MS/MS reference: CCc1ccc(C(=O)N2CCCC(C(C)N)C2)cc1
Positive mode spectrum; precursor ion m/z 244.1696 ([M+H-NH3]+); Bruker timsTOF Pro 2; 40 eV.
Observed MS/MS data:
strong (>30%): 133.0652 [C9H9O+] 105.0705 [C8H9+]
medium (5-30%): 79.0538 [C6H7+] 103.0541 [C8H7+] 77.0390 [C6H5+]
CCS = 156.2
